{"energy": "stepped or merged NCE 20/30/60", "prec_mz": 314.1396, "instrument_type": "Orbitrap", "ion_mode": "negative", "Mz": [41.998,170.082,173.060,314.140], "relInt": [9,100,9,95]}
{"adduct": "[M-H]-", "formula": "C18H21NO4", "diagnostic_ions": "41.998 = cyanate", "smiles": "O=C(NCC(O)c1ccc(-c2ccco2)cc1)C1CCOCC1", "name": "N-{2-[4-(furan-2-yl)phenyl]-2-hydroxyethyl}oxane-4-carboxamide"}
